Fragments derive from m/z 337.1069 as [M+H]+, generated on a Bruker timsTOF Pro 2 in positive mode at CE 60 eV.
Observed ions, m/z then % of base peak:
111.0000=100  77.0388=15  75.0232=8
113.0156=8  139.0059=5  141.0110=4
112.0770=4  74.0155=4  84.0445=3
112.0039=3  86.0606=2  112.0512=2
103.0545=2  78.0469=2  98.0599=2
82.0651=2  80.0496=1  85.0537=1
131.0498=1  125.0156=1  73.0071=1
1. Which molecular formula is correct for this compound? C15H17ClN4O3
2. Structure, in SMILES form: O=C(COc1ccc(Cl)cc1)N1CCOC(Cn2ccnn2)C1
